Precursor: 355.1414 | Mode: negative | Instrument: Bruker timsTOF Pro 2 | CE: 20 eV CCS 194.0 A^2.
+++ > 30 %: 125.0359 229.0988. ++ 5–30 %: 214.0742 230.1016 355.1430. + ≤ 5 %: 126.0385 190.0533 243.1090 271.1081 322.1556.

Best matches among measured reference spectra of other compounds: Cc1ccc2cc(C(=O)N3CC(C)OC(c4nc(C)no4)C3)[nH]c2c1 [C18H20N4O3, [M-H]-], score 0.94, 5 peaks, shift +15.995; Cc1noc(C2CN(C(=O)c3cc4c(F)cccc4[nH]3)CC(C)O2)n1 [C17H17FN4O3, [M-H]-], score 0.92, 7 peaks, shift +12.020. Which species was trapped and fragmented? [M-H]-. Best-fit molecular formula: C18H20N4O4. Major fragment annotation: 229.0988 C13H13N2O2-; 214.0742 C12H10N2O2-; 125.0359 C5H5N2O2-. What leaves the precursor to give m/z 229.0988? C5H6N2O2. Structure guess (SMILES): COc1ccc2[nH]c(C(=O)N3CC(C)OC(c4nc(C)no4)C3)cc2c1.
